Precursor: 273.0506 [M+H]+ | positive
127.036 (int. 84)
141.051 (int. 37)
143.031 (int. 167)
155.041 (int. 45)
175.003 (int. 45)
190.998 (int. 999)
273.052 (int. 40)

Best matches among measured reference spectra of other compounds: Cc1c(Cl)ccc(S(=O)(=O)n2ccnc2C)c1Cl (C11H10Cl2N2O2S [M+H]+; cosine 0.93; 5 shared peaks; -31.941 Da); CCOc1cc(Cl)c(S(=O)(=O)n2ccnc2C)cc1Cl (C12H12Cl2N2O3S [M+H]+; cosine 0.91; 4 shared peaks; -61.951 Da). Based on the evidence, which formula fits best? C11H10F2N2O2S. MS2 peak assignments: 190.998 C7H5F2O2S+; 175.003 C7H5F2OS+; 127.036 C7H5F2+. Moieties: nitrile; sulfonamide; benzene ring; aryl fluoride. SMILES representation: N#CC1(NS(=O)(=O)c2cc(C)c(F)cc2F)CC1. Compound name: N-(1-cyanocyclopropyl)-2,4-difluoro-5-methylbenzene-1-sulfonamide. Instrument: Bruker timsTOF Pro 2. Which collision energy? 20 eV. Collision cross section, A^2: 170.9.
